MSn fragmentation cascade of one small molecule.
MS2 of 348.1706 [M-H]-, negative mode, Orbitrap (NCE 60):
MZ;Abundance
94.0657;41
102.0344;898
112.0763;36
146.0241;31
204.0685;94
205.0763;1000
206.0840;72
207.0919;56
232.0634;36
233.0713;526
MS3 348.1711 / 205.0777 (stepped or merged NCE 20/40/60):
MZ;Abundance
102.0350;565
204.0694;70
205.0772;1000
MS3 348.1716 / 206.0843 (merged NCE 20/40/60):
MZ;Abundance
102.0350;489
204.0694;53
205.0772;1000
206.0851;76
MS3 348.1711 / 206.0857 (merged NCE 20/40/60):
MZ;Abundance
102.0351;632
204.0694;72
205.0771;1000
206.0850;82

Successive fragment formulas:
C21H22N3O2-, minus C7H13NO2 gives C14H9N2-
C21H22N3O2-, minus C7H12NO2 gives C14H10N2-
C21H22N3O2-, minus C7H12NO2 gives C14H10N2-
- Provide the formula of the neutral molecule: C21H23N3O2
- What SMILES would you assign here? CC1CCC(O)CN1C(=O)Nc1c(-c2ccccc2)[nH]c2ccccc12
- What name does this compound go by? rac-(2R,5S)-5-hydroxy-2-methyl-N-(2-phenyl-1H-indol-3-yl)piperidine-1-carboxamide
